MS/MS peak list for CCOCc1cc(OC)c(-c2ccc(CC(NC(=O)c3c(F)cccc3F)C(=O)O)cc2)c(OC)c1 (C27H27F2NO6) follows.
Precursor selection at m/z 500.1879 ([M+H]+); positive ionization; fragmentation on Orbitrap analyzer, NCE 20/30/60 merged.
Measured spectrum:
141.0144, 100.0 / 268.1337, 13.4 / 408.1423, 4.8 / 411.1786, 2.6 / 454.1845, 12.8
